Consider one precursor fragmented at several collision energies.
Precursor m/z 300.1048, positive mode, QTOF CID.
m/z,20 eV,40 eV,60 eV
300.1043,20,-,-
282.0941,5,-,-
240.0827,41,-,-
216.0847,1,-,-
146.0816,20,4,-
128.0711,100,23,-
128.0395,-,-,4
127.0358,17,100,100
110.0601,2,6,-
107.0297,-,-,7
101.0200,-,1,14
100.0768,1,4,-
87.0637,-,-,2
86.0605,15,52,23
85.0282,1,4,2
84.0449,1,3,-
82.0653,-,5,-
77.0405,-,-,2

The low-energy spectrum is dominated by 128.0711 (C6H10NO2+), the high-energy spectrum by 127.0358 (C7H5F2+).
Selected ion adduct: [M+H]+. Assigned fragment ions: 240.0827 C12H12F2NO2+; 146.0816 C6H12NO3+; 128.0711 C6H10NO2+; 127.0358 C7H5F2+; 86.0605 C4H8NO+. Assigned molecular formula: C14H15F2NO4. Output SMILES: O=C(O)CC1CN(C(=O)Cc2cccc(F)c2F)CCO1.
